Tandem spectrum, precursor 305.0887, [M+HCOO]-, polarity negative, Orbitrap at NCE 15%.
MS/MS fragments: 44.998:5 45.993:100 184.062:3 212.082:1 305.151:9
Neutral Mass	260.0909
Candidate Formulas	C9H16ClF3N2O (+0.7 ppm), C12H12N4O3 (-1.7 ppm), C11H20Cl2F2 (-2.0 ppm), C7H12F4N4O2 (+3.3 ppm); 11 CHNOPSFCl formulas within 5 ppm
Formula	C12H12N4O3
Fragments	45.993 NO2-
